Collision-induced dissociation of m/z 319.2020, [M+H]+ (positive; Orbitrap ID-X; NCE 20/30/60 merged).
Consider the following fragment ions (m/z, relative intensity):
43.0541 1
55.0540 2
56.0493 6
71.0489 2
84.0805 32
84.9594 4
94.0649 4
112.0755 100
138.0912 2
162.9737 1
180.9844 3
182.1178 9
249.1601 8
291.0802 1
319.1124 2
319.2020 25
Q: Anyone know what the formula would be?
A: C18H26N2O3
Q: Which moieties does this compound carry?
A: amide; benzene ring; piperidine
Q: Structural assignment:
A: CCCC(=O)N1CCC(C(=O)Nc2ccc(OCC)cc2)CC1
